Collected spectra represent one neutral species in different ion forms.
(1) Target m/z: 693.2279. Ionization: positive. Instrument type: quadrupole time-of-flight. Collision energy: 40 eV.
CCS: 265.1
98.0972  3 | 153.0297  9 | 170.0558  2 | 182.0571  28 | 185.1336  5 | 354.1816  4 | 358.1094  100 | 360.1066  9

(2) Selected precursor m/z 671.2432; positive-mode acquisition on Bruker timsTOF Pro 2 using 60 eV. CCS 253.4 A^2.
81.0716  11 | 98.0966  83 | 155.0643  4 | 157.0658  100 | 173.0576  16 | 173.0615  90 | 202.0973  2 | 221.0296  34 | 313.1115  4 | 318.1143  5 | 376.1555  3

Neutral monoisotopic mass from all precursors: 335.1193 from 693.2279 as [2M+Na]+, 335.1180 from 671.2432 as [2M+H]+.
Question: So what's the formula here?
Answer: C17H21NO4S
Question: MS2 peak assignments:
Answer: from the [2M+Na]+ precursor, 358.1094 C17H21NNaO4S+, 98.0972 C6H12N+
Question: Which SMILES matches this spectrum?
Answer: COc1ccc(S(=O)(=O)NC2CCCCC2O)c2ccccc12
Question: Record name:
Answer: N-[(1S,2S)-2-hydroxycyclohexyl]-4-methoxynaphthalene-1-sulfonamide
